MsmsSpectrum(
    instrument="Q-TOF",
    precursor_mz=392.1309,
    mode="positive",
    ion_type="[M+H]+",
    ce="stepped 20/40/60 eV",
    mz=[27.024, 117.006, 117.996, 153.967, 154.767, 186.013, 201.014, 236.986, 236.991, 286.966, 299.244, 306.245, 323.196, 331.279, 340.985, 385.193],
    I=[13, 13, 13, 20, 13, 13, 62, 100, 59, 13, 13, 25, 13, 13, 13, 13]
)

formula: C18H22ClN5OS
groups: secondary amine, tertiary amine, urea, pyridine, piperazine, pyrrolidine, thiophene
smiles: C1CN(C(=O)Nc2ccc(-c3ccc(Cl)s3)nc2)CCN1C1CCNC1
